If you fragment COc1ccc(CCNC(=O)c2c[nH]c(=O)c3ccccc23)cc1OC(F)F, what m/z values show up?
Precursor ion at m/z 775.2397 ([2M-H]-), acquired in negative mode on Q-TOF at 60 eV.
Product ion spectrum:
Large, over 30%: m/z 144.0450 [C9H6NO-]	367.1099 [C20H16FN2O4-]	387.1161 [C20H17F2N2O4-]
Medium, 5 to 30%: m/z 144.0498	187.0537
